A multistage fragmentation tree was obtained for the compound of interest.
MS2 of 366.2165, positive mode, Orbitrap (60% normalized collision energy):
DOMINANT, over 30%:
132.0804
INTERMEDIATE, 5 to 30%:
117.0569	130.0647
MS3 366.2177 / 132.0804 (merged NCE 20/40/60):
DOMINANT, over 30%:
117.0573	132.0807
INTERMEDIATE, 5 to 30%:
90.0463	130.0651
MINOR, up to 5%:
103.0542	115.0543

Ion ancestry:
C22H28N3O2+, minus C13H18N2O2 gives C9H10N+
ADDUCT	[M+H]+
FORMULA	C22H27N3O2
SMILES	CC(C)CN(C(=O)c1cc(C2CC2)[nH]c(=O)c1)C1CCCc2cccnc21
